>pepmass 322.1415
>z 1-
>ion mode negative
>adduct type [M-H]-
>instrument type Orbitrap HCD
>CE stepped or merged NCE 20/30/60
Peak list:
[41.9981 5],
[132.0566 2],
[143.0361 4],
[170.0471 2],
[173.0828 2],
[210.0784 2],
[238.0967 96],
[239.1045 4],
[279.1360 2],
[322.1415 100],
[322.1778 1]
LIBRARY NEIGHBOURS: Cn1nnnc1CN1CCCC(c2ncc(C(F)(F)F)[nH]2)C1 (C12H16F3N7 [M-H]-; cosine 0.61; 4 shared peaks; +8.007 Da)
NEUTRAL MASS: 323.1495
CANDIDATE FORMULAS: C16H25N3S2 (-0.7 ppm), C14H27FNO2PS (+1.1 ppm), C16H17N7O (-2.1 ppm), C13H26FN3OS2 (-4.2 ppm); 17 CHNOPSFCl formulas within 5 ppm
FORMULA: C16H17N7O
FRAGMENTS: 239.1045 C12H11N6-, 143.0361 C7H3N4-, 41.9981 CNO-
DIAGNOSTIC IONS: 41.9981 = cyanate
RDBE: 12
SMILES: O=C1NCCC1n1cc(Nc2nccn3nc(C4CC4)cc23)cn1
